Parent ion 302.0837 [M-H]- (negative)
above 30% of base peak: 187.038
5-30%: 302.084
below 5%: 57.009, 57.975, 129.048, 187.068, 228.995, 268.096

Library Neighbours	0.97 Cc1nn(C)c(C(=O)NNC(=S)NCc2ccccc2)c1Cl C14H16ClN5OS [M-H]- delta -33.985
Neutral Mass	303.0921
Formula	C11H18ClN5OS
Fragments	228.995 C7H6ClN4OS-; 187.038 C6H8ClN4O-; 129.048 C5H9N2S-
Smiles	C(=O)(NNC(=S)NCCCC)c1c(Cl)c(C)nn1C
Instrument	Orbitrap ID-X
Collision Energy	NCE 20
